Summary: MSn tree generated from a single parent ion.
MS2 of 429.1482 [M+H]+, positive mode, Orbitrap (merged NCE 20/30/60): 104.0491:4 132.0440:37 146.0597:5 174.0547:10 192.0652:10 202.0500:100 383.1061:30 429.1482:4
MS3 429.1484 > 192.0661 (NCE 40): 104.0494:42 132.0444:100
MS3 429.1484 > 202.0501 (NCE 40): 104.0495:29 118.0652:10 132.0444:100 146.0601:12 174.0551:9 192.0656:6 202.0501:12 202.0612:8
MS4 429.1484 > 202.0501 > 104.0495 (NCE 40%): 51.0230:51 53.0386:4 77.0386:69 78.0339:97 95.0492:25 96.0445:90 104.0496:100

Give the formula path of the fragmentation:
C22H25N2O5S+ -(C11H17NO2S)-> C11H8NO3+ -(C4H2O3)-> C7H6N+
Formula: C22H24N2O5S
Smiles: CCOC(=O)c1c(CC(C)C)csc1NC(=O)c1cccc(N2C(=O)CCC2=O)c1
Name: ethyl 2-[[3-(2,5-dioxopyrrolidin-1-yl)benzoyl]amino]-4-(2-methylpropyl)thiophene-3-carboxylate
